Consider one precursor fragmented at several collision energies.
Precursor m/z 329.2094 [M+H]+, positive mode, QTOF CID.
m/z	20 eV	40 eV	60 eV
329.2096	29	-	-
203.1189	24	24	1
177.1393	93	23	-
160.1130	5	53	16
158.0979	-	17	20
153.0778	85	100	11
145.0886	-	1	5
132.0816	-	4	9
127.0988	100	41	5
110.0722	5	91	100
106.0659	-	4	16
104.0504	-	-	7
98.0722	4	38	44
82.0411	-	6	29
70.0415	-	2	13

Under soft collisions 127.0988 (C5H11N4+) leads; under hard collisions 110.0722 (C5H8N3+) leads.
fragments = 203.1189 C12H15N2O+, 177.1393 C11H17N2+, 160.1130 C11H14N+, 158.0979 C11H12N+, 153.0778 C6H9N4O+, 127.0988 C5H11N4+, 110.0722 C5H8N3+, 106.0659 C7H8N+
formula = C17H24N6O
smiles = CCn1cnnc1CNC(=O)NCC1CCN(c2ccccc2)C1
